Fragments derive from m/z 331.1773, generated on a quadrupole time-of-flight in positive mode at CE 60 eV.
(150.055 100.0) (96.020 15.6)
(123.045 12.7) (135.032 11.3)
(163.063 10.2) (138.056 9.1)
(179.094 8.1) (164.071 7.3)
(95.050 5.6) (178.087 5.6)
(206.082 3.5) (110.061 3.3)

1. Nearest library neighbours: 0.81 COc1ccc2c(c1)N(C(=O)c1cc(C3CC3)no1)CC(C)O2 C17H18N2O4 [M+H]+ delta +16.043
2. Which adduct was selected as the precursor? [M+H]+
3. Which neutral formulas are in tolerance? C17H22N4O3 (+2.5 ppm), C9H26N6O5S (+4.5 ppm), C9H27ClN8OS (-5.1 ppm); 39 CHNOPSFCl formulas within 10 ppm
4. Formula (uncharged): C17H22N4O3
5. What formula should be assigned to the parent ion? C17H23N4O3+
6. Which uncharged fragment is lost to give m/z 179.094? C9H12O2
7. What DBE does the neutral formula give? 9
8. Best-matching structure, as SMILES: COc1ccc2c(c1)N(C(=O)c1ncn(C(C)(C)C)n1)CC(C)O2
